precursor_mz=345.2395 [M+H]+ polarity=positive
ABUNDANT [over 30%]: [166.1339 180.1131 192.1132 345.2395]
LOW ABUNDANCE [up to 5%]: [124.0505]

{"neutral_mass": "344.2325", "formula": "C18H28N6O", "precursor_ion": "C18H29N6O+", "fragments": "192.1132 C10H14N3O+; 180.1131 C9H14N3O+; 166.1339 C9H16N3+", "smiles": "Cc1c(NC(=O)N2CCC(c3ccnn3C)CC2)cnn1CC(C)C", "instrument": "Orbitrap ID-X", "collision_energy": "NCE 20"}
